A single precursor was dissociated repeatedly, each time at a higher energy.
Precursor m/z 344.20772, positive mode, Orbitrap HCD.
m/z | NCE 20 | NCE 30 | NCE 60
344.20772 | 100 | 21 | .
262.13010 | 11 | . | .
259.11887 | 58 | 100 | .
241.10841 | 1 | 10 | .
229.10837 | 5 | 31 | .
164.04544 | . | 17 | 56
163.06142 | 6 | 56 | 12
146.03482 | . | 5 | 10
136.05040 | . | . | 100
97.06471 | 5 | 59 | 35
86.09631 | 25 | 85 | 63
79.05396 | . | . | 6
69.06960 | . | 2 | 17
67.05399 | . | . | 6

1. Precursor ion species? [M+H]+
2. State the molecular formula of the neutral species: C18H25N5O2
3. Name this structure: N-{[4-(piperidin-1-yl)oxan-4-yl]methyl}-3H-imidazo[4,5-b]pyridine-5-carboxamide
4. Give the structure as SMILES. O=C(NCC1(N2CCCCC2)CCOCC1)c1ccc2[nH]cnc2n1
